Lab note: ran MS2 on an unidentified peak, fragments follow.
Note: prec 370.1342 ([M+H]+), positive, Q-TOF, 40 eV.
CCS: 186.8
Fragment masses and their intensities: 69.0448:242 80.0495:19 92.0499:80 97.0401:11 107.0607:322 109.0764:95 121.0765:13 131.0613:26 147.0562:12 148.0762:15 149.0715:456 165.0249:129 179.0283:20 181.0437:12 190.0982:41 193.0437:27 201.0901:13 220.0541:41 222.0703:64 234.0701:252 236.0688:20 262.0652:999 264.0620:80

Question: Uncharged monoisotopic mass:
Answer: 369.1259
Question: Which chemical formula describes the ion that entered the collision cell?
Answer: C18H20N5O2S+
Question: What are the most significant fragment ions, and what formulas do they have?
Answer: 262.0652 C12H12N3O2S+, 234.0701 C11H12N3OS+, 165.0249 C6H5N4S+, 149.0715 C8H9N2O+, 107.0607 C6H7N2+
Question: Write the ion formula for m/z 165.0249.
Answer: C6H5N4S+
Question: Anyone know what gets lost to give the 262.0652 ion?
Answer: C6H8N2
Question: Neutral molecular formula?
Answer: C18H19N5O2S
Question: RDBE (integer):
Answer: 12
Question: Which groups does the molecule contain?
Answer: amide, methoxy, thioether, benzene ring, pyridine
Question: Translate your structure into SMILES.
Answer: S(CC(=O)NCc1ccccn1)c1nnc(C)n1-c1ccc(OC)cc1
